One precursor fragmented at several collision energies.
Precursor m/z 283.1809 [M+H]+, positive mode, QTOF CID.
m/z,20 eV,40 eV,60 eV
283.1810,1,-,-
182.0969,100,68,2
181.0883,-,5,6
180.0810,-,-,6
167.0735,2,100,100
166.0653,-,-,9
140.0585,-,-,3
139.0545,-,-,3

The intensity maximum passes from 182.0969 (C13H12N+) at low energy to 167.0735 (C12H9N+) at high energy.
{"fragments": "182.0969 C13H12N+; 167.0735 C12H9N+", "formula": "C18H22N2O", "smiles": "Cc1ccc(C(NCC2(O)CCC2)c2ccccn2)cc1"}
